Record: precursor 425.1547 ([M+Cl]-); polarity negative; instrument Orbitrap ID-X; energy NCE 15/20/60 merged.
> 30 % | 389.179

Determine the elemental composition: C23H23FN4O
What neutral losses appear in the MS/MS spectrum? ClH (hydrogen chloride) to 389.179
Structure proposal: Cn1cc(CCNC(=O)CCc2c(-c3ccccc3)[nH]c3ccc(F)cc23)cn1
Name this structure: 3-(5-fluoro-2-phenyl-1H-indol-3-yl)-N-[2-(1-methyl-1H-pyrazol-4-yl)ethyl]propanamide
